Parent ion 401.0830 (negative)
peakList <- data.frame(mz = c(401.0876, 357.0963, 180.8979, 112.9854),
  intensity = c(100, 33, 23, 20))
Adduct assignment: [M+Cl]-. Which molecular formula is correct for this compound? C21H19ClN2O2. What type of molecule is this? Benzene and substituted derivatives / Diphenylmethanes. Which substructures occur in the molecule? methoxy, urea, benzene ring, aryl chloride. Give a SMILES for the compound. c1(OC)ccc(Cc2ccc(NC(N)=O)cc2)cc1-c1cccc(Cl)c1. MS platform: Orbitrap ID-X. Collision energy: 15% (normalized).
